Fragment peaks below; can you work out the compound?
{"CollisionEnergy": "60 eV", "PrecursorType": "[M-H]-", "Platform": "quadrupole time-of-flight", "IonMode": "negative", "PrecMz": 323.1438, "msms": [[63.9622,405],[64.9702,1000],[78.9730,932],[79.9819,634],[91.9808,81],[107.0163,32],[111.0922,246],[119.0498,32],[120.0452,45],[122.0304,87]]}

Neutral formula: C16H24N2O3S
Canonical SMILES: CCCS(=O)(=O)NCC1CCN(C(=O)c2ccccc2)CC1
Which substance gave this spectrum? N-[(1-benzoylpiperidin-4-yl)methyl]propane-1-sulfonamide
